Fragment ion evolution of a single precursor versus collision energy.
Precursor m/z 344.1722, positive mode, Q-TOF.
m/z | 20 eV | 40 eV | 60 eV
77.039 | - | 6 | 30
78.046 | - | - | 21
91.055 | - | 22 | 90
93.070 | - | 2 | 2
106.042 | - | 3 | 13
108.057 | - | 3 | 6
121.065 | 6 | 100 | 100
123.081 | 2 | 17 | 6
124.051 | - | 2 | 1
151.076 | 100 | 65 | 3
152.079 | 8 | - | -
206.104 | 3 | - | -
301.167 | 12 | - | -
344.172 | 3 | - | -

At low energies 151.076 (C9H11O2+) dominates the spectrum; 121.065 (C8H9O+) does so at high energies.
ADDUCT: [M+H]+
FORMULA: C17H21N5O3
SMILES: COc1ccc(OC)c(CNC(=O)Nc2cc(C)n(CCC#N)n2)c1
NAME: 3-[1-(2-cyanoethyl)-5-methyl-1H-pyrazol-3-yl]-1-[(2,5-dimethoxyphenyl)methyl]urea
